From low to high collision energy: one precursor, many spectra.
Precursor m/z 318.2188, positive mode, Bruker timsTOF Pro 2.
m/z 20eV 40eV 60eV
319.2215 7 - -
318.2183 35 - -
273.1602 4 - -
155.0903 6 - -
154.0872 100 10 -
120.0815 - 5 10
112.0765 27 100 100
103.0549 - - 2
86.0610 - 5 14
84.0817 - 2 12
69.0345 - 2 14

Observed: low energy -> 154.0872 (C8H12NO2+) base peak; high energy -> 112.0765 (C6H10NO+) base peak.
Name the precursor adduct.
[M+H]+
Which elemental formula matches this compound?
C18H27N3O2
SMILES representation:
CC(CC(=O)Nc1ccc(CCN(C)C)cc1)N1CCCC1=O
